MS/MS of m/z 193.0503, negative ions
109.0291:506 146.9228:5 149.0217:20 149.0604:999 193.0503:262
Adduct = [M-H]-
Formula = C10H10O4
Rdbe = 6
Smiles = CC1(C(=O)O)COc2ccccc2O1
Instrument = Orbitrap ID-X
Collision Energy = NCE 15
